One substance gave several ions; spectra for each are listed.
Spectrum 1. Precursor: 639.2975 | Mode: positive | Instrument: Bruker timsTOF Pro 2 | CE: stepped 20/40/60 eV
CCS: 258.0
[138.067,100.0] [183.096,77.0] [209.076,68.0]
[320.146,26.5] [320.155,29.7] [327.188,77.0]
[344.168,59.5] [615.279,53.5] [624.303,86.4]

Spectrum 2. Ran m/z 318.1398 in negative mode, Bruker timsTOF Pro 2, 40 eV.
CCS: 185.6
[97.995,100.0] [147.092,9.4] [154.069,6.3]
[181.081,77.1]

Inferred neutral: 319.1451 from 639.2975 as [2M+H]+; 319.1471 from 318.1398 as [M-H]-
1. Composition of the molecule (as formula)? C15H21N5OS
2. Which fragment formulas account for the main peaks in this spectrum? from the [2M+H]+ precursor, 320.155 C15H22N5OS+; 209.076 C10H13N2OS+; 183.096 C9H15N2S+; 138.067 C6H8N3O+
3. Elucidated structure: Cn1nccc1CNC(=O)Nc1ncc(C2CCCCC2)s1
